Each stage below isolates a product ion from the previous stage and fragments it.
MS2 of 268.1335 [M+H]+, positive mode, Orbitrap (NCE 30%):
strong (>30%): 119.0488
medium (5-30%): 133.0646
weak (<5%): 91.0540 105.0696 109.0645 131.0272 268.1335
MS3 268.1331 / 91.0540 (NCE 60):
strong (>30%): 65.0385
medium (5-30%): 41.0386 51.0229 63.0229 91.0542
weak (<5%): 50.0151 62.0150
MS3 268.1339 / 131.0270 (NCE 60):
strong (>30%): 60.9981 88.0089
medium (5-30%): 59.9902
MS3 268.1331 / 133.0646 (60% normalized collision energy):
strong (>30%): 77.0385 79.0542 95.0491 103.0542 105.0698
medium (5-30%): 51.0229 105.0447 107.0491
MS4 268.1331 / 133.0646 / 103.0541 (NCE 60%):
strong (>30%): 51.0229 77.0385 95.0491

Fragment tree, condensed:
C17H18NO2+, minus C10H11NO2 gives C7H7+
C17H18NO2+, minus C8H9NO gives C9H9O+, minus CH2O gives C8H7+
{"formula": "C17H17NO2", "smiles": "Cc1cccc(C(=O)NC2COc3ccccc3C2)c1"}
